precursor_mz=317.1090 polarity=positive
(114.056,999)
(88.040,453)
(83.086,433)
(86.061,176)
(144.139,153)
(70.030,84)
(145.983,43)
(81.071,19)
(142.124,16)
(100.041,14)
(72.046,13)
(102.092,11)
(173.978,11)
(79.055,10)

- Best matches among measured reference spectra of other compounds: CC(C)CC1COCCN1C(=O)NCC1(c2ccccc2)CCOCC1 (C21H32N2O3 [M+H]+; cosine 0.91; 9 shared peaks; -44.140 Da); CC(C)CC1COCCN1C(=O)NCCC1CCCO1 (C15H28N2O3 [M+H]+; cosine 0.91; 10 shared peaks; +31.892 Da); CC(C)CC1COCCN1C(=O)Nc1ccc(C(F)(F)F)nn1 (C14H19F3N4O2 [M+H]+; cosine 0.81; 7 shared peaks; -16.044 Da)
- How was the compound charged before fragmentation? [M+H]+
- Elemental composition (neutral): C14H21ClN2O2S
- SMILES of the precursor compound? O=C(Nc1c(C)csc1Cl)N1CCOCC1CC(C)C
- Instrument: Bruker timsTOF Pro 2
- Collision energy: 40 eV
- CCS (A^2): 170.5
